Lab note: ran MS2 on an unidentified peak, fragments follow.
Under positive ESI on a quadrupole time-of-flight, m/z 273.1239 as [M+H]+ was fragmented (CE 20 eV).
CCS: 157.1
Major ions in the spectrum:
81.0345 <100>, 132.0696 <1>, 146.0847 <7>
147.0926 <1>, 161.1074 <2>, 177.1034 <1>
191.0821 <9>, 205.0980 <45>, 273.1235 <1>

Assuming [M+H]+, what neutral mass results? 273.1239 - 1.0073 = 272.1166 Da.
formula_candidates=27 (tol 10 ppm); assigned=C15H16N2O3; error=+2.0 ppm; rdbe=9
Which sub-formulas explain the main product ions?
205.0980 C11H13N2O2+, loss of C4H4O
191.0821 C10H11N2O2+, loss of C5H6O
146.0847 C9H10N2+, loss of C6H7O3
81.0345 C5H5O+, loss of C10H12N2O2
Which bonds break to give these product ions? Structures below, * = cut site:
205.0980 *CNc1ccc(C)c(N2CCOC2=O)c1
191.0821 *Nc1ccc(C)c(N2CCOC2=O)c1
81.0345 *Cc1ccco1
Final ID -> Cc1ccc(NCc2ccco2)cc1N1CCOC1=O | C15H16N2O3
